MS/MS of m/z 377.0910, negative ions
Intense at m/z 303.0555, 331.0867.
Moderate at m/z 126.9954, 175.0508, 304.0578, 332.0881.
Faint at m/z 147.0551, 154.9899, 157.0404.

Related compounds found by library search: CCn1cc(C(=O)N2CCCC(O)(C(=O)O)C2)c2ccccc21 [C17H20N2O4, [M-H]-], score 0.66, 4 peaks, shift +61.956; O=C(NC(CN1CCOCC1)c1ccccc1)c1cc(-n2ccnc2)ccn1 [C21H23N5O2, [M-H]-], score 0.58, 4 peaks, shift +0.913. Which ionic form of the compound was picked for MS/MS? [M+HCOO]-. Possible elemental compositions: C17H17ClN2O3 (+0.1 ppm), C12H20ClF3N2OS (-2.7 ppm), C12H17ClF4N2O2 (+4.0 ppm), C9H15F3N4O6 (-4.7 ppm), C12H17FN4O4S (-8.0 ppm); 80 CHNOPSFCl formulas within 10 ppm. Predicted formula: C17H17ClN2O3. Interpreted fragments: 331.0867 C17H16ClN2O3-; 303.0555 C15H12ClN2O3-; 175.0508 C9H7N2O2-; 126.9954 C6H4ClO-. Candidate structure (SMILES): CCOc1cc(Cl)ccc1C(=O)NCc1cccc(C(N)=O)c1. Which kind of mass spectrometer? Bruker timsTOF Pro 2. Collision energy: stepped 20/40/60 eV. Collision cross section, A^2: 185.0.
